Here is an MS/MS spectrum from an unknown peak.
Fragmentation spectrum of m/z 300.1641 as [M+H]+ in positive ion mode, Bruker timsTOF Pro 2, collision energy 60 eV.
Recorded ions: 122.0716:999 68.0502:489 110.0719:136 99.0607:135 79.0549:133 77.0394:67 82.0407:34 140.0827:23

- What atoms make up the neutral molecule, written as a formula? C13H19F2N5O
- What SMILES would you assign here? O=C(NCc1nc(C2CC2)n[nH]1)NC1CCC(F)(F)CC1
